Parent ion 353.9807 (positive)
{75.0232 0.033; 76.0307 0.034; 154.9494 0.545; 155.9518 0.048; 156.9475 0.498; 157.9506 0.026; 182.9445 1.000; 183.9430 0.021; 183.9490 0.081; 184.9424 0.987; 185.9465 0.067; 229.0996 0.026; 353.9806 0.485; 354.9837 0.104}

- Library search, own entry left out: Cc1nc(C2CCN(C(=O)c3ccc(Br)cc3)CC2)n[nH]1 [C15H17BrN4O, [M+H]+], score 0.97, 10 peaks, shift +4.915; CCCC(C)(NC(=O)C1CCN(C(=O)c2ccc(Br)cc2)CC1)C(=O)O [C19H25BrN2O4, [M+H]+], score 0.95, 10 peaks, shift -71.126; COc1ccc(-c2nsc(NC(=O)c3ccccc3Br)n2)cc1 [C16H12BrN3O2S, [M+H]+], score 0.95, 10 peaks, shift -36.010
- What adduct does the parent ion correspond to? [M+H]+
- Proposed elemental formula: C14H12BrNO3S
- Note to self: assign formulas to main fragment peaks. 182.9445 C7H4BrO+; 154.9494 C6H4Br+; 76.0307 C6H4+
- Putative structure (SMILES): CS(=O)(=O)c1cccc(NC(=O)c2ccccc2Br)c1
- MS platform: Bruker timsTOF Pro 2
- Energy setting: stepped 20/40/60 eV
- CCS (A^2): 174.1
